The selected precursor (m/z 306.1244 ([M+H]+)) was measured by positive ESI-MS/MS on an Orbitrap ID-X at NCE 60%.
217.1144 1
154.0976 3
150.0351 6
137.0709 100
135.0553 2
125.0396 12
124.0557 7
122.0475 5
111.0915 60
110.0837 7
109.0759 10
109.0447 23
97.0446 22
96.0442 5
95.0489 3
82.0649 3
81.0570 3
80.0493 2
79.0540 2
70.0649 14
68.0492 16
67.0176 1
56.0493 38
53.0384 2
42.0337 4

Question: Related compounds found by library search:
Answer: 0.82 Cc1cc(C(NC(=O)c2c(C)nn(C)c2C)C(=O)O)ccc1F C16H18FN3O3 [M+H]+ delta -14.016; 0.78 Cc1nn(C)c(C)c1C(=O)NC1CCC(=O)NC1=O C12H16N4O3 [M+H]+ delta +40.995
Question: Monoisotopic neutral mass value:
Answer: 305.1176
Question: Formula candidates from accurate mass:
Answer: C10H17ClFN7O (+1.3 ppm), C15H16FN3O3 (-1.5 ppm), C8H16FN9OS (-3.7 ppm); 20 CHNOPSFCl formulas within 5 ppm
Question: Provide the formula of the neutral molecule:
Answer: C15H16FN3O3
Question: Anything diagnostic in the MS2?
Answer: 109.0447 = fluorobenzyl
Question: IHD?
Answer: 9
Question: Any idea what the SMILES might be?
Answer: Cc1nn(C)c(C)c1C(=O)NC(C(=O)O)c1ccccc1F
